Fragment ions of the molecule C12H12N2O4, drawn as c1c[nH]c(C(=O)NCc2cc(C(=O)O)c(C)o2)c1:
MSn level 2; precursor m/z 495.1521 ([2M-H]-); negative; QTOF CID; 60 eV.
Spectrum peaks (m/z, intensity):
m/z: 159.093 | I: 5 C10H11N2-
m/z: 136.040 | I: 6 C7H6NO2-
m/z: 110.061 | I: 100 C6H8NO-
m/z: 109.041 | I: 5 C5H5N2O-
